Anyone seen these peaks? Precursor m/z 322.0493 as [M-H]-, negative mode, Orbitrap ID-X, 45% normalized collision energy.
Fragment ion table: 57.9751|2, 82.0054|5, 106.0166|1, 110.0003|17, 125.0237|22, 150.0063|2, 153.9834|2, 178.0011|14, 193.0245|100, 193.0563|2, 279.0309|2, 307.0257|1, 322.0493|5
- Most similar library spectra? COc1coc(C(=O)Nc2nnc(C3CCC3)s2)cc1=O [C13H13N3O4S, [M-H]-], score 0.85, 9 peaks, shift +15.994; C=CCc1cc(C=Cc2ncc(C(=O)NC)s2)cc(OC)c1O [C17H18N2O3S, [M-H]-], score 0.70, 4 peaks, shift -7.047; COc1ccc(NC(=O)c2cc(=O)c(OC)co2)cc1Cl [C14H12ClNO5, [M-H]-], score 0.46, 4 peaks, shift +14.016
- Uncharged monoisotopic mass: 323.0576
- Deduce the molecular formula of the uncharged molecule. C13H13N3O5S
- Formula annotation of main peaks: 125.0237 C6H5O3-
- Does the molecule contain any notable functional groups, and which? amide; methoxy
- Annotated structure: COc1coc(C(=O)Nc2nnc(C3CCCO3)s2)cc1=O
